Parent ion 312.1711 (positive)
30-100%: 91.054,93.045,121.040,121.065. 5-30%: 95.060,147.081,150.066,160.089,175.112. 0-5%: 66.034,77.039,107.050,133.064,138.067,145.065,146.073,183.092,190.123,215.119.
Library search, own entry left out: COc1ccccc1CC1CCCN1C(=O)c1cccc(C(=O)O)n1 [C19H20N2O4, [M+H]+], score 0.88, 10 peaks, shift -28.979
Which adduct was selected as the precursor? [M+H]+
Give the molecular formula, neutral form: C18H21N3O2
Note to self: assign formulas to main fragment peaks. 150.066 C7H8N3O+, 121.065 C8H9O+, 121.040 C6H5N2O+, 93.045 C5H5N2+, 91.054 C7H7+
Signature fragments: 91.054 = benzyl/tropylium
Proposed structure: COc1ccccc1CC1CCCN1C(=O)c1cnc(C)cn1
Instrument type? Bruker timsTOF Pro 2
Collision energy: 40 eV
Collision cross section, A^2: 169.9
